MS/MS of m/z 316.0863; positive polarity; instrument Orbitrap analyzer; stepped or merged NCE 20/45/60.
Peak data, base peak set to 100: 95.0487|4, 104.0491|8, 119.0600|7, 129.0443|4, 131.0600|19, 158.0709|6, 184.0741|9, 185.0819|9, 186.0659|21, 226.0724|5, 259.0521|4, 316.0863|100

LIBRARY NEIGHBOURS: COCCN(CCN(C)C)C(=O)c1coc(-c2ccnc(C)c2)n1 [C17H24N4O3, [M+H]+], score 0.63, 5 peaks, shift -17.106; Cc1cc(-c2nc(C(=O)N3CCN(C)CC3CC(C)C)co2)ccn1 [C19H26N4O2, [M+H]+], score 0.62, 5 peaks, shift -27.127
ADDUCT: [M+H]+
FORMULA: C14H13N5O2S
SMILES: CC(=O)CSc1nnc(-c2cnn(-c3ccccc3)c2N)o1
NAME: 1-{[5-(5-amino-1-phenyl-1H-pyrazol-4-yl)-1,3,4-oxadiazol-2-yl]sulfanyl}acetone
